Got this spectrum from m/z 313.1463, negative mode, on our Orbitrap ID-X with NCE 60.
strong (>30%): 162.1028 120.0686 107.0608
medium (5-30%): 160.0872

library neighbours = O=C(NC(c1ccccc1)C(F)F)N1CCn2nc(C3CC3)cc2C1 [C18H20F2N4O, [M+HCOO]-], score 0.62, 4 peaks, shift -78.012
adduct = [M-H]-
formula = C17H19FN4O
fragments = 162.1028 C9H12N3-, 120.0686 C7H8N2-, 107.0608 C6H7N2-
smiles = O=C(NCc1ccc(F)cc1)N1CCn2nc(C3CC3)cc2C1
